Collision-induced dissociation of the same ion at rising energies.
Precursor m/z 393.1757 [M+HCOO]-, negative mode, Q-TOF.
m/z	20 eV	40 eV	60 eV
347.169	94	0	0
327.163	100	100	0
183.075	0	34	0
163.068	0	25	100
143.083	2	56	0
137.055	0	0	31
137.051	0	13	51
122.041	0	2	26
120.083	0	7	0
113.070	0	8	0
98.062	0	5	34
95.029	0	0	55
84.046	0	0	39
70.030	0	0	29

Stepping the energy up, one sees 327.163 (C15H21F2N4O2-) lose its lead to 163.068 (C9H8FN2-).
FORMULA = C15H23F3N4O2
SMILES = Cc1nn(CC(F)(F)F)c(C)c1C(C)NC(=O)N1CCCC1CO
